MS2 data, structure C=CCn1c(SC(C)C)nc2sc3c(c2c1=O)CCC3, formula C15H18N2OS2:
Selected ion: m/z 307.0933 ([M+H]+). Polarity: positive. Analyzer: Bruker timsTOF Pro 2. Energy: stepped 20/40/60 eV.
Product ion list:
Tall: [165.025 207.989 [C9H6NOS2+] 265.047 [C12H13N2OS2+] 307.094 [C15H19N2OS2+]]
Medium: [104.050 122.007 136.022 137.029 164.017 209.985 224.008 [C9H8N2OS2+]]
